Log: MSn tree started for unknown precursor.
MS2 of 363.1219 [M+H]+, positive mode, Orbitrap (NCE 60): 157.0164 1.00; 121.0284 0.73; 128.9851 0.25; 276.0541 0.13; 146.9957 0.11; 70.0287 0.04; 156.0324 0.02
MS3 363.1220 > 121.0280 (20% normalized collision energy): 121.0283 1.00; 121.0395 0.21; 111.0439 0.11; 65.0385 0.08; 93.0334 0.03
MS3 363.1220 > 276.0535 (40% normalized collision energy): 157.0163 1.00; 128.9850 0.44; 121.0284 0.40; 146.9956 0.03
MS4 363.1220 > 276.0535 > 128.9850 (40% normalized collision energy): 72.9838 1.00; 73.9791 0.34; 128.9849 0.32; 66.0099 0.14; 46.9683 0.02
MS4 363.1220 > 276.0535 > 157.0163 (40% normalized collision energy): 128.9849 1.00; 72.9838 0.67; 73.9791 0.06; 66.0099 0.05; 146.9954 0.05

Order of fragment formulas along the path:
C17H20ClN4O3+ -(C4H9NO)-> C13H11ClN3O2+ -(C9H9NO)-> C4H2ClN2O+
C17H20ClN4O3+ -(C4H9NO)-> C13H11ClN3O2+ -(C7H5NO)-> C6H6ClN2O+
Top-ranked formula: C17H19ClN4O3
Identify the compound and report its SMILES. CCn1ncc(Cl)c1C(=O)Nc1ccc(C(=O)N2CCOCC2)cc1
Name: 4-chloro-1-ethyl-N-[4-(morpholin-4-ylcarbonyl)phenyl]-1H-pyrazole-5-carboxamide
